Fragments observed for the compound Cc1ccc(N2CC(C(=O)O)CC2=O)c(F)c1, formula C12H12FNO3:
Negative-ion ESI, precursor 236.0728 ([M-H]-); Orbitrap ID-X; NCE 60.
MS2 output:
(132.0454,100) "C8H6NO-"
(172.0768,81) "C11H10NO-"
(124.0567,78) "C7H7FN-"
(44.9979,72) "CHO2-"
(99.0086,68) "C4H3O3-"
(55.0187,46) "C3H3O-"
